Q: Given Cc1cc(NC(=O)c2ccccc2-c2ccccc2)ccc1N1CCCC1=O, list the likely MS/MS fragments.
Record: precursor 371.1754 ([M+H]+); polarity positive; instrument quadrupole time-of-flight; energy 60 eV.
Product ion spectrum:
No.|m/z|Relative intensity
1|127.0552|2
2|151.0549|11
3|152.0627|72
4|153.0704|100
5|181.0654|28
Ion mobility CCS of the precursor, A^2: 195.9
